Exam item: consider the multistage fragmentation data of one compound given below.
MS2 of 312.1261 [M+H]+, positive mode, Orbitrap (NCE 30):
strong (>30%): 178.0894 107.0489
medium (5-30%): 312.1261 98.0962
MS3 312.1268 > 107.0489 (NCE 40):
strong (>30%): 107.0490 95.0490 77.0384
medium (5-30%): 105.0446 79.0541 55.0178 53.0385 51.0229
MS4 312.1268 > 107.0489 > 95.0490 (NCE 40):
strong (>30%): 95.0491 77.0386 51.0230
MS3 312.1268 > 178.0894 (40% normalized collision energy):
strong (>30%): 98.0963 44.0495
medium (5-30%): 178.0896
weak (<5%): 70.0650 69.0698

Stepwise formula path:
C15H22NO4S+ -(C8H15NO3S)-> C7H7O+ -(C)-> C6H7O+
C15H22NO4S+ -(C8H6O2)-> C7H16NO2S+
Q: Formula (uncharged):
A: C15H21NO4S
Q: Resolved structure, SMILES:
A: CS(=O)(=O)C1CCCN(C(=O)Cc2ccc(O)cc2)CC1
